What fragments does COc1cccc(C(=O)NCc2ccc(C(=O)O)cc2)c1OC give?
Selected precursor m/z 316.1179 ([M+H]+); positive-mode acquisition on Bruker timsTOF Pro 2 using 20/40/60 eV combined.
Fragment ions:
tall: [165.055]
medium: [77.039 107.049 121.029 122.037 135.045 150.032 316.119]
short: [79.055]
Collision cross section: 177.4
